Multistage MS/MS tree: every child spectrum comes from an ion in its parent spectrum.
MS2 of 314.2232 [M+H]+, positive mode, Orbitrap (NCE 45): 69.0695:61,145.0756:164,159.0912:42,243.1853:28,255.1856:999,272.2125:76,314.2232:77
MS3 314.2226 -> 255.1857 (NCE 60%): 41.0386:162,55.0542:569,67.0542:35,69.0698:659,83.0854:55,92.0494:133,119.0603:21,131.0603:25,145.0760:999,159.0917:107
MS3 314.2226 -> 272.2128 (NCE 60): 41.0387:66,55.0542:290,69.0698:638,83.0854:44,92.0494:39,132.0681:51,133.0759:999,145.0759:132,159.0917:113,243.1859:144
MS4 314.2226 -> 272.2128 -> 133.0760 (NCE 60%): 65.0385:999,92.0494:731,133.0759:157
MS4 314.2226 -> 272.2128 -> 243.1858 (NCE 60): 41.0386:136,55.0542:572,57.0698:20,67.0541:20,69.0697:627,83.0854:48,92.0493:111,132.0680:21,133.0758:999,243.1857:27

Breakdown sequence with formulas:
C19H28N3O+ -(C2H5NO)-> C17H23N2+
C19H28N3O+ -(C2H2O)-> C17H26N3+ -(C9H17N)-> C8H9N2+
C19H28N3O+ -(C2H2O)-> C17H26N3+ -(CH3N)-> C16H23N2+
Formula: C19H27N3O
Smiles: CC(=O)NCCc1nc2ccccc2n1CCC1CCCCC1
